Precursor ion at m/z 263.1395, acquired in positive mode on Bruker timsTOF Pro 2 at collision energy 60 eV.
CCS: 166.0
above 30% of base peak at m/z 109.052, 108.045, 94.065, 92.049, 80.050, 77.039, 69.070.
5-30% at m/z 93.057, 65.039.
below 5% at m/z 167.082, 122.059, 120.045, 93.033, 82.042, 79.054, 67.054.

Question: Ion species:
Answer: [M+H]+
Question: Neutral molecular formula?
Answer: C14H18N2O3
Question: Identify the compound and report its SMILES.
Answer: NC(=O)COc1ccc(NC(=O)C2CCCC2)cc1
